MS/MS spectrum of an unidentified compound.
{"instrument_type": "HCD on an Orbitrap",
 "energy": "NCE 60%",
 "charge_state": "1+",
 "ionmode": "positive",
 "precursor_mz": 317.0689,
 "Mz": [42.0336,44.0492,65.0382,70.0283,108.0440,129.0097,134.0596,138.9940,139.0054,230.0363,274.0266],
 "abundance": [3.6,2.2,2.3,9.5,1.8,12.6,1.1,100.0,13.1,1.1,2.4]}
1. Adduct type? [M+H]+
2. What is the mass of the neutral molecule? 316.0615
3. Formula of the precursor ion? C16H14ClN2O3+
4. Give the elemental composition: C16H13ClN2O3
5. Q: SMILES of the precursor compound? C1CNC(=O)c2cc(NC(=O)c3cccc(Cl)c3)ccc2O1
